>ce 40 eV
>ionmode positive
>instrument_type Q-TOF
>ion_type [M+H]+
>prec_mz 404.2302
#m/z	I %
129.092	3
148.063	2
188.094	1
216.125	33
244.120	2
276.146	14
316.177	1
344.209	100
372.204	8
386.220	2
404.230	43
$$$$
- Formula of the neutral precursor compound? C20H29N5O4
- Functional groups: ester, alcohol, methoxy, piperidine, imidazole, pyrimidine
- Elucidated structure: COC(=O)C1(C)CCCN(c2ncnc3c2ncn3CC2(CO)CCOCC2)C1
